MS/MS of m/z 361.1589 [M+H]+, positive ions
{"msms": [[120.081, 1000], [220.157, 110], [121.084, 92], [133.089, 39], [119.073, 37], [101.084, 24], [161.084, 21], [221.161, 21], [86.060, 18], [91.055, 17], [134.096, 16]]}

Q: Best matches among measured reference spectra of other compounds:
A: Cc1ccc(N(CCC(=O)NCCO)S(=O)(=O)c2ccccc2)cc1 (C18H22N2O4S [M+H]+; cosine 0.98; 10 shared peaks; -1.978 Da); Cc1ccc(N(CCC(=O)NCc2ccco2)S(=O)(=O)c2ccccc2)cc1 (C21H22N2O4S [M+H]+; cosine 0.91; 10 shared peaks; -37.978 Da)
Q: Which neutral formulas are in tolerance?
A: C19H24N2O3S (+2.4 ppm), C24H21FO2 (-2.6 ppm), C11H20N8O6 (+2.9 ppm), C12H25FN2O9 (-7.7 ppm); 86 CHNOPSFCl formulas within 10 ppm
Q: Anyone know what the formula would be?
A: C19H24N2O3S
Q: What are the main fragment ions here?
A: 220.157 C13H20N2O+, 133.089 C9H11N+, 120.081 C8H10N+
Q: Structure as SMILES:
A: c1cc(C)ccc1N(CCC(=O)NCCC)S(=O)(=O)c1ccccc1
Q: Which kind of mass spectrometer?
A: Bruker timsTOF Pro 2
Q: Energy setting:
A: 40 eV
Q: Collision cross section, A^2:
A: 185.5
